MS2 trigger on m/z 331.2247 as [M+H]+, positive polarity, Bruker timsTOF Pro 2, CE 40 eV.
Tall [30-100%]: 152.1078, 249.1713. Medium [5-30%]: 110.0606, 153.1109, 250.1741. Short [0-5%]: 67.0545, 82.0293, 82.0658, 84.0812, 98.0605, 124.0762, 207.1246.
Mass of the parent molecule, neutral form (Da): 330.2168
List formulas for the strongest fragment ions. 249.1713 C13H21N4O+; 152.1078 C9H14NO+; 110.0606 C6H8NO+
Can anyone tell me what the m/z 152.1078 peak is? C9H14NO+
Which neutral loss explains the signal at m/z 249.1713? C4H6N2
Q: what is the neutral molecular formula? C17H26N6O
Degrees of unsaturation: 8
Which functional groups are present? amide; piperidine; imidazole
Proposed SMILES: C1CCN(C(=O)CCCn2ccnc2C)CC1n1nc(C)nc1C
